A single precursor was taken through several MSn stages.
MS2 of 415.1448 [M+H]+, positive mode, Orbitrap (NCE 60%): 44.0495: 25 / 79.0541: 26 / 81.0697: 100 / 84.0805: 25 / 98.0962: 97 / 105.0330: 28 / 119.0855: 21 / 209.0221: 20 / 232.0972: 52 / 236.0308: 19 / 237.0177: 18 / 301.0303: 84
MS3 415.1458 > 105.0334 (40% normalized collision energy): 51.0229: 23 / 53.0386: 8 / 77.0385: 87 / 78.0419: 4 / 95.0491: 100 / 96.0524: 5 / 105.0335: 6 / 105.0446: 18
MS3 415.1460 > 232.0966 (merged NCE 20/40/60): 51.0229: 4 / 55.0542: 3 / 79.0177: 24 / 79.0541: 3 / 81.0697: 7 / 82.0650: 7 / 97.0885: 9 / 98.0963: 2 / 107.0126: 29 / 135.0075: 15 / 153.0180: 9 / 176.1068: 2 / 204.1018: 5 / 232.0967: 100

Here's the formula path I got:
C17H21F6N2O3+ -(C4H7F6N)-> C13H14NO3+
Chemical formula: C17H20F6N2O3. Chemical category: Benzenoids > Benzene and substituted derivatives > Benzoic acids and derivatives. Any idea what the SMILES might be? O=C(NCC1CCCCN1)c1cc(OCC(F)(F)F)ccc1OCC(F)(F)F. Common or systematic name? flecainide.
